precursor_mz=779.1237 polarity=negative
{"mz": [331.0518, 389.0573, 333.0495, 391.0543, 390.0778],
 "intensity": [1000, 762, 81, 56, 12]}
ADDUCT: [2M-H]-
FORMULA: C15H19ClN2O6S
RDBE: 7
INSTRUMENT: Bruker timsTOF Pro 2
COLLISION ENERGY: 20/40/60 eV combined
CCS: 252.0
